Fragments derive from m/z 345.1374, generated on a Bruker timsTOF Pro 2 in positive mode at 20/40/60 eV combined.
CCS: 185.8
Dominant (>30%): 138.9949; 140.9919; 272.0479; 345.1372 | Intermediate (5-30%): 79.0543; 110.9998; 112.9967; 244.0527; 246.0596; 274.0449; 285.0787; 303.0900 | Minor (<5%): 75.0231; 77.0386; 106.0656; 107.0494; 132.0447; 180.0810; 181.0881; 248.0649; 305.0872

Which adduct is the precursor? [M+H]+. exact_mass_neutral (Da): 344.1292. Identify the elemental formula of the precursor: C19H22ClN2O2+. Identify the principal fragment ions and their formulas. 303.0900 C16H16ClN2O2+, 285.0787 C16H14ClN2O+, 272.0479 C15H11ClNO2+, 244.0527 C14H11ClNO+, 138.9949 C7H4ClO+, 110.9998 C6H4Cl+, 107.0494 C7H7O+, 79.0543 C6H7+. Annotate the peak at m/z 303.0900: C16H16ClN2O2+. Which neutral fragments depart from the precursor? C3H6 (propene) to 303.0900. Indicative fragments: 77.0386 = phenyl. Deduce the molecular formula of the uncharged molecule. C19H21ClN2O2. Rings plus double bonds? 10. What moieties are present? amide; benzene ring; aryl chloride. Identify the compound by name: 5-(2-chlorobenzamido)-N,2-dimethyl-N-(propan-2-yl)benzamide. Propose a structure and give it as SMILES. Cc1ccc(NC(=O)c2ccccc2Cl)cc1C(=O)N(C)C(C)C.
